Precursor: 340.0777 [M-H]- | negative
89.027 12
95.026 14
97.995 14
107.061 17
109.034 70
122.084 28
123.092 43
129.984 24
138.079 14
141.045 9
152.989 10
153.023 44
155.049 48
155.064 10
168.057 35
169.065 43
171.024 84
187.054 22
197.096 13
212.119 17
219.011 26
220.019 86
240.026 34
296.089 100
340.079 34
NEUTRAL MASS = 341.0846
FORMULA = C14H16FN3O4S
FRAGMENTS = 296.089 C13H15FN3O2S-; 240.026 C9H7FN3O2S-; 220.019 C9H6N3O2S-; 129.984 C3H2N2O2S-; 123.092 C7H11N2-
RDBE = 8
SMILES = CC(C)Cn1cnc(S(=O)(=O)Nc2ccc(C(=O)O)cc2F)c1
INSTRUMENT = Bruker timsTOF Pro 2
COLLISION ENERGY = 40 eV
CCS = 169.2
